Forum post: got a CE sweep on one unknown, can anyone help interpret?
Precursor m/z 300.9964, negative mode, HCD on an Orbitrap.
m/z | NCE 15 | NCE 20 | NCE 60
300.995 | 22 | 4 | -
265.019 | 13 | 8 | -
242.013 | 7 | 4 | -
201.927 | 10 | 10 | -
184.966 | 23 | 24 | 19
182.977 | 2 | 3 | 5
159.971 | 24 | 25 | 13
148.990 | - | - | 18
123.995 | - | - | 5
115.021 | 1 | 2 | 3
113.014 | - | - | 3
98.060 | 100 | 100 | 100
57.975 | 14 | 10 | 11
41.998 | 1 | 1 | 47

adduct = [M-H]-
fragments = 265.019 C12H10ClN2OS-; 159.971 C6H4Cl2N-; 98.060 C5H8NO-; 57.975 CNS-; 41.998 CNO-
formula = C12H12Cl2N2OS
smiles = O=C(NC(=S)Nc1ccc(Cl)cc1Cl)C1CCC1
